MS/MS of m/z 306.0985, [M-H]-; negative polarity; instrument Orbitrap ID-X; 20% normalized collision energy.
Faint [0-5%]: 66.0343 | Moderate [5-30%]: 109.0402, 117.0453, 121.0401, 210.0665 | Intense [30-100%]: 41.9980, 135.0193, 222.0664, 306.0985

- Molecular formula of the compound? C16H13N5O2
- 2D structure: Cc1nc(Cn2cccc2C(=O)Nc2cccc(C#N)c2)no1
- Any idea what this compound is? N-(3-cyanophenyl)-1-[(5-methyl-1,2,4-oxadiazol-3-yl)methyl]-1H-pyrrole-2-carboxamide
